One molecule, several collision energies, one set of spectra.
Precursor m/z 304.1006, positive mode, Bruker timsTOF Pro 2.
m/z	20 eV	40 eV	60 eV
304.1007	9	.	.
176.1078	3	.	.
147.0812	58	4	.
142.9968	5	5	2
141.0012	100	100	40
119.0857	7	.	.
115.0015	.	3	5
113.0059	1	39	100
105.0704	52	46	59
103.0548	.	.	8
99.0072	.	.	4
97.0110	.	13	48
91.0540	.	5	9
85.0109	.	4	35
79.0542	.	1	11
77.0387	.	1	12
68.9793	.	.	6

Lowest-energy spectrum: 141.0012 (C6H5O2S+) on top. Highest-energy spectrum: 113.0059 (C5H5OS+) on top.
PRECURSOR_TYPE: [M+H]+. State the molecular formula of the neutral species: C16H17NO3S. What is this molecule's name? 5-[(3-phenylbutanamido)methyl]thiophene-2-carboxylic acid. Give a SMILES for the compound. CC(CC(=O)NCc1ccc(C(=O)O)s1)c1ccccc1.
